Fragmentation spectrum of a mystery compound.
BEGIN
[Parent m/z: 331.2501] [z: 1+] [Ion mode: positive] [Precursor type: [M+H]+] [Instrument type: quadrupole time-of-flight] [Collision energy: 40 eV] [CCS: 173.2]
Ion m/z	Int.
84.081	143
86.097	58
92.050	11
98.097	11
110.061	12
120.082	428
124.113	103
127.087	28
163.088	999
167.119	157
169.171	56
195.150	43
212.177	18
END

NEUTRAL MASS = 330.2420
PRECURSOR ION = C19H31N4O+
FRAGMENTS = 167.119 C9H15N2O+, 163.088 C9H11N2O+, 124.113 C8H14N+, 120.082 C8H10N+, 84.081 C5H10N+
DIAGNOSTIC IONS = 84.081 = tetrahydropyridinium (piperidine type)
FORMULA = C19H30N4O
RDBE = 7
GROUPS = tertiary amine, urea, pyridine, piperidine
SMILES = Cc1ccncc1C(C)NC(=O)N1CCC(N2CCCCC2)CC1
NAME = N-[1-(4-methylpyridin-3-yl)ethyl]-[1,4'-bipiperidine]-1'-carboxamide
